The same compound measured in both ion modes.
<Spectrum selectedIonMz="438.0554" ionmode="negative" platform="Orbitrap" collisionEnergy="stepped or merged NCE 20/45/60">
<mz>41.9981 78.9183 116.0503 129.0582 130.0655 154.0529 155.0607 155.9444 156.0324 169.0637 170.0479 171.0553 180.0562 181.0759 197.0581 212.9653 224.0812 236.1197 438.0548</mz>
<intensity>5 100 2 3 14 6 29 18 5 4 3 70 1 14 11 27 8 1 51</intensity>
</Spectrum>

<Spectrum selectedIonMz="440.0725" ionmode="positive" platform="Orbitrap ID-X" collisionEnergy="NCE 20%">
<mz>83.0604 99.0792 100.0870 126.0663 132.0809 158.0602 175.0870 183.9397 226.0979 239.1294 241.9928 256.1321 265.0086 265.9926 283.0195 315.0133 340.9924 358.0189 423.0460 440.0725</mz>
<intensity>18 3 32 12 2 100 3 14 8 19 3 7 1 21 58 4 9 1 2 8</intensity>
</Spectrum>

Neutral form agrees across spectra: 439.0627 from 438.0554 as [M-H]-, 439.0652 from 440.0725 as [M+H]+.
Q: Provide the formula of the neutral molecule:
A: C20H18BrN5O2
Q: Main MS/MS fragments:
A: from the [M-H]- precursor, 224.0812 C13H10N3O-; 197.0581 C11H7N3O-; 155.9444 C5H3BrN-; 130.0655 C9H8N-; 78.9183 Br-
Q: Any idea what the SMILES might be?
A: Cc1ccc2[nH]c(-c3nc(CCN(C)C(=O)c4cncc(Br)c4)no3)cc2c1
Q: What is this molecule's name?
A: 5-BROMO-N-METHYL-N-{2-[5-(5-METHYL-1H-INDOL-2-YL)-1,2,4-OXADIAZOL-3-YL]ETHYL}PYRIDINE-3-CARBOXAMIDE
